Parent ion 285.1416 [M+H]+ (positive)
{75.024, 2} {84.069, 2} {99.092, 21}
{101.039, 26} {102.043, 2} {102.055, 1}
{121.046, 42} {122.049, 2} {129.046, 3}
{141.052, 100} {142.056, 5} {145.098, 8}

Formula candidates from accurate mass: C15H22FO2P (+0.6 ppm), C14H18F2N2O2 (+2.4 ppm), C16H25ClS (-7.8 ppm), C11H22F2N2O2S (-9.4 ppm); 22 CHNOPSFCl formulas within 10 ppm. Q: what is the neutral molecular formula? C14H18F2N2O2. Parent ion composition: C14H19F2N2O2+. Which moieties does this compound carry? carboxylic acid; tertiary amine; benzene ring; piperazine; aryl fluoride. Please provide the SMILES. CC(c1ccc(F)cc1F)N1CCN(CC(=O)O)CC1. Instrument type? Bruker timsTOF Pro 2. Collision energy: 40 eV. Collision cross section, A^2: 161.2.
